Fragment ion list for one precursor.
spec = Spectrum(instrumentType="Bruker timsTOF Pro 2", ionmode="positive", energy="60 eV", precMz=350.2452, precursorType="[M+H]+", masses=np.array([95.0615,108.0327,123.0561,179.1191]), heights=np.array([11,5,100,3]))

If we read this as [M+H]+, the neutral should be 350.2452 - 1.0073 = 349.2379 Da.
Formula: C19H31N3O3, +4.0 ppm, RDBE 6 (one of 16 candidates at 10 ppm).
Product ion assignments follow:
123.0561 C6H7N2O+, loss of C13H25NO2
95.0615 C5H7N2+, loss of C14H25NO3
Here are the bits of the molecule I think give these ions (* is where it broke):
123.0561 *C(=O)c1cnn(*)c1CC
95.0615 *c1cnn(*)c1CC
Confirmed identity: methyl (2S,3S)-1-[5-ethyl-1-(2-methylpropyl)-1H-pyrazole-4-carbonyl]-2-(propan-2-yl)pyrrolidine-3-carboxylate, C19H31N3O3, CCc1c(C(=O)N2CCC(C(=O)OC)C2C(C)C)cnn1CC(C)C
